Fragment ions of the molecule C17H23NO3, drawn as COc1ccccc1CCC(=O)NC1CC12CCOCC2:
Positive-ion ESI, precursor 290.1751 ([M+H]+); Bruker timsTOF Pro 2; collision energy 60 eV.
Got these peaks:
65.039|0.024 (C5H5+)
77.039|0.127 (C6H5+)
79.055|0.072 (C6H7+)
81.070|0.036 (C6H9+)
91.055|1.000 (C7H7+)
93.070|0.047 (C7H9+)
103.055|0.050 (C8H7+)
105.071|0.080 (C8H9+)
111.081|0.021 (C7H11O+)
121.065|0.095 (C8H9O+)
135.081|0.033 (C9H11O+)
Collision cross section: 163.1
